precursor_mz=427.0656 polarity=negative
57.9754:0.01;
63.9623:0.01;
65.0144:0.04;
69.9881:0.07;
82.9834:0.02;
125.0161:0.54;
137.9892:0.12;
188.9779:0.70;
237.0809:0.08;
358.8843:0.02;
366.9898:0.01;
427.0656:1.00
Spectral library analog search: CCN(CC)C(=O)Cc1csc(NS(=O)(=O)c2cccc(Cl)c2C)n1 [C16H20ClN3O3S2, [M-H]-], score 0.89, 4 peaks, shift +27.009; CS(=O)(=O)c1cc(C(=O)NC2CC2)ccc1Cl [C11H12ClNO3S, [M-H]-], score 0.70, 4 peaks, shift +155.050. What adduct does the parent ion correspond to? [M-H]-. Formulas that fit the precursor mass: C24H14FN2O3P (+0.6 ppm), C22H15ClF2N2O3 (-2.5 ppm), C17H21ClN4O3S2 (-3.5 ppm); 165 CHNOPSFCl formulas within 5 ppm. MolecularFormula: C17H21ClN4O3S2. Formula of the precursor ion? C17H20ClN4O3S2-. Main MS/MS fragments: 237.0809 C10H13N4OS-; 188.9779 C7H6ClO2S-; 125.0161 C7H6Cl-. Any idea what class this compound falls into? Benzenoids > Benzene and substituted derivatives > Benzenesulfonamides. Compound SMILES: Cc1c(Cl)cccc1S(=O)(=O)Nc1nc(CC(=O)N2CCN(C)CC2)cs1. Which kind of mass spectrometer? Orbitrap ID-X, MSn scans merged into one pseudo-MS2. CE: merged NCE 20/40/45/60.
